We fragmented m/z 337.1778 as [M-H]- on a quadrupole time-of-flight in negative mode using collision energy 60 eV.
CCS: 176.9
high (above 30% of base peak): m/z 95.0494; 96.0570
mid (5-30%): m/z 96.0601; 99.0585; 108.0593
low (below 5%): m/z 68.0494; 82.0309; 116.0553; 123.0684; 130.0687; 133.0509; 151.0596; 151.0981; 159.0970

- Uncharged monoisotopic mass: 338.1855
- Parent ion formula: C18H21N6O-
- Which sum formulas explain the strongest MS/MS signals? 151.0596 C6H7N4O-, 133.0509 C6H5N4-, 68.0494 C4H6N-
- Fragment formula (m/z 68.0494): C4H6N-
- Determine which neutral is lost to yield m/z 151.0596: C12H14N2
- Determine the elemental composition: C18H22N6O
- SMILES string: Cc1nnc2n1CCN(CC(=O)NCCc1c[nH]c3ccccc13)C2
- What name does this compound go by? N-[2-(1H-indol-3-yl)ethyl]-2-{3-methyl-5H,6H,7H,8H-[1,2,4]triazolo[4,3-a]pyrazin-7-yl}acetamide
